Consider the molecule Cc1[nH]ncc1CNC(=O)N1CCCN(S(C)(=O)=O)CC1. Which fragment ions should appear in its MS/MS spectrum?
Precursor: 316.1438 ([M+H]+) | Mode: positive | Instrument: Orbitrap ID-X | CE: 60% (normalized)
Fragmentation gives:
"mz","I (%)","Annotation"
"42.034","3","C2H4N+"
"54.034","3","C3H4N+"
"56.013","3","C2H2NO+"
"56.049","5","C3H6N+"
"58.065","6","C3H8N+"
"66.034","5","C4H4N+"
"68.049","9","C4H6N+"
"70.065","23","C4H8N+"
"71.073","6","C4H9N+"
"83.060","90","C4H7N2+"
"95.060","100","C5H7N2+"
"99.055","11","C4H7N2O+"
"99.091","8","C5H11N2+"
"101.107","17","C5H13N2+"
"126.079","19",""
"127.086","11","C6H11N2O+"
"136.043","3","C4H10NO2S+"
"138.066","8","C6H8N3O+"
"177.033","8","C5H9N2O3S+"
"179.085","10","C6H15N2O2S+"
